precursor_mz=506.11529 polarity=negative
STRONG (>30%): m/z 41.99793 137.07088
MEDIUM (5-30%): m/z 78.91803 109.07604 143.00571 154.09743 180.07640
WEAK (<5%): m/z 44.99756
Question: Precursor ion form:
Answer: [M+HCOO]-
Question: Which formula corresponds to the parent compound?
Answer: C19H25ClFN3O5S
Question: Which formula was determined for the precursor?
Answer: C20H26ClFN3O7S-
Question: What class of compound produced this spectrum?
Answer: Halobenzenes
Question: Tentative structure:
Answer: CCC(C)C(NC(=O)OC(C)(C)C)c1nnc(S(=O)(=O)Cc2c(F)cccc2Cl)o1
Question: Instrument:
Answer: Orbitrap ID-X
Question: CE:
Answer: NCE 60
